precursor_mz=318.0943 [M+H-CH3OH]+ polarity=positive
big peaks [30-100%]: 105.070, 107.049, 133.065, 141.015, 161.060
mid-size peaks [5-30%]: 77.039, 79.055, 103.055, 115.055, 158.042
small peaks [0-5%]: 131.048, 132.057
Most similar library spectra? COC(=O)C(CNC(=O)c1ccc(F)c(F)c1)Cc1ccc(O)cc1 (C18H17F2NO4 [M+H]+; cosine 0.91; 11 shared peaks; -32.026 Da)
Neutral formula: C18H17F2NO4
Assign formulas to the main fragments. 141.015 C7H3F2O+; 133.065 C9H9O+; 105.070 C8H9+
Proposed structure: COC(=O)C(CNC(=O)c1c(F)cccc1F)Cc1ccc(O)cc1
MS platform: Bruker timsTOF Pro 2
CE: 40 eV
CCS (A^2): 161.8
